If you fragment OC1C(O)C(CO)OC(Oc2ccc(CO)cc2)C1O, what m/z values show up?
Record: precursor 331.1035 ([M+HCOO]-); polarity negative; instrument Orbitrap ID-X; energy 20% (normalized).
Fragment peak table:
44.998 [100] / 123.045 [22] / 161.045 [3]
